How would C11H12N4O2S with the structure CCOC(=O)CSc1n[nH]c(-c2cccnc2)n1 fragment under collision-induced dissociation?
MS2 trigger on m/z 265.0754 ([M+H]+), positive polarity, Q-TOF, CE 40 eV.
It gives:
m/z 79.042, y 13, ion C5H5N+; m/z 104.037, y 4; m/z 105.045, y 100; m/z 118.053, y 3; m/z 119.061, y 6; m/z 123.014, y 22; m/z 149.017, y 8; m/z 150.025, y 28; m/z 178.031, y 70; m/z 191.039, y 9, ion C8H7N4S+; m/z 219.034, y 8, ion C9H7N4OS+; m/z 237.045, y 14, ion C9H9N4O2S+
